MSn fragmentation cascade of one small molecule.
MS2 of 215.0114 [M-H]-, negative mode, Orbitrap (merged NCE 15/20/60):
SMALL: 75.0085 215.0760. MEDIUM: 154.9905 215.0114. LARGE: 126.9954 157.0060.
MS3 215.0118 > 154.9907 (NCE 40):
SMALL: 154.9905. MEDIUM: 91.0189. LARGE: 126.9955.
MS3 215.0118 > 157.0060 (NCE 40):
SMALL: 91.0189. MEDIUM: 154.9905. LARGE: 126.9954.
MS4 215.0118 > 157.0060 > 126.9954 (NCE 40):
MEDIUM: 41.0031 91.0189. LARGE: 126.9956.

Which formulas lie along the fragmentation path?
C9H8ClO4- -(C2H4O2)-> C7H4ClO2-
C9H8ClO4- -(C2H2O2)-> C7H6ClO2- -(CH2O)-> C6H4ClO-
formula	C9H9ClO4
class	Phenoxyacetic acid derivatives
name	Cloxyfonac
smiles	O=C(O)COc1ccc(Cl)cc1CO
